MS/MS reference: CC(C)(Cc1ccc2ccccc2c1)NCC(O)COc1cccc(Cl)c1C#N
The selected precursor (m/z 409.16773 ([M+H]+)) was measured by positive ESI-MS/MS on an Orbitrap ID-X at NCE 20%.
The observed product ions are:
mz 409.16852 intens 50; mz 227.05873 intens 999; mz 209.04773 intens 26; mz 183.11725 intens 428; mz 141.07013 intens 38
